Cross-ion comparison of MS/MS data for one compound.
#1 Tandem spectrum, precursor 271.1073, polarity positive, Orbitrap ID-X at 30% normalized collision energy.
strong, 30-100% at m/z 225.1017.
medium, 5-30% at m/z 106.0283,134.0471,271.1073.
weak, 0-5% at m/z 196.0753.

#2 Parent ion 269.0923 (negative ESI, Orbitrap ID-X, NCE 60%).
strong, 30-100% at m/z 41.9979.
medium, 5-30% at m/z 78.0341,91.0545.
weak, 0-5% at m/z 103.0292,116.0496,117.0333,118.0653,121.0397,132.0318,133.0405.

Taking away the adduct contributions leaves 270.1000 from 271.1073 as [M+H]+; 270.0996 from 269.0923 as [M-H]-.
1. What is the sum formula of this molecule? C15H14N2O3
2. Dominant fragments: from the [M+H]+ precursor, 225.1017 C14H13N2O+; 134.0471 C7H6N2O+; 106.0283 C6H4NO+
3. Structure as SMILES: O=C(NC(Cc1ccccc1)C(=O)O)c1cccnc1
